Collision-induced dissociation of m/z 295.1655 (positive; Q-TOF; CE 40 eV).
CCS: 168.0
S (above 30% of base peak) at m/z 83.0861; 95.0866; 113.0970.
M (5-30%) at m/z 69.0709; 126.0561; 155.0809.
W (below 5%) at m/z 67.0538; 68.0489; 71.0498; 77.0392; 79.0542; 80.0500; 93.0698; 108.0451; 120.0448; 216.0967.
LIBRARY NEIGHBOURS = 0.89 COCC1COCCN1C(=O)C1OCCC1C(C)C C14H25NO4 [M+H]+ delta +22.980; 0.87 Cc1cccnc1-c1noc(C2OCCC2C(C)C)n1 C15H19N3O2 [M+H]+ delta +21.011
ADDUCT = [M+H]+
CANDIDATE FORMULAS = C15H22N2O4 (+0.9 ppm), C16H18N6 (-3.6 ppm), C9H23N6O3P (+4.4 ppm), C8H19FN8O3 (+6.1 ppm), C14H25F2O2P (+7.5 ppm); 21 CHNOPSFCl formulas within 10 ppm
FORMULA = C15H22N2O4
FRAGMENTS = 113.0970 C7H13O+, 95.0866 C7H11+, 83.0861 C6H11+
SMILES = CC(C)C1CCOC1C(=O)N1CC(c2cc(CO)on2)C1
